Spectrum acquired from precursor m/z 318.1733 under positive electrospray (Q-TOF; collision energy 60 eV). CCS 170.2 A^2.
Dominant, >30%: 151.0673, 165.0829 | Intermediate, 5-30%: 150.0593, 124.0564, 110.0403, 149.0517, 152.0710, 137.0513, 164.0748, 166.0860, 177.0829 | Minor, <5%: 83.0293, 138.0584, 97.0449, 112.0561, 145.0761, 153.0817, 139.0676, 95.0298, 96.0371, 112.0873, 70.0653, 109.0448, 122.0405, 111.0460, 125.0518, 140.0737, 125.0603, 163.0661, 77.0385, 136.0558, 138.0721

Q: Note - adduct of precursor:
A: [M+H]+
Q: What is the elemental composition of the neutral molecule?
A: C16H20FN5O
Q: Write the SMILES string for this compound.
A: CC(C)c1nc(CN2CCC(=O)N(C)c3cc(F)ccc32)n[nH]1
